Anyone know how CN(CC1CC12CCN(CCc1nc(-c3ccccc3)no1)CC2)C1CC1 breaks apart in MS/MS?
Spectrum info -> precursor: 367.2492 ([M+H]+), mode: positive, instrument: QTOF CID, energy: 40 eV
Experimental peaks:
mass/charge: 179.1184, 145.0401, 136.1126, 134.0971, 131.0609, 107.0861, 94.0657
intensity: 6, 28, 100, 4, 5, 14, 10
ion: -, C8H5N2O+, C9H14N+, C9H12N+, C8H7N2+, C8H11+, C6H8N+
Collision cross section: 186.3
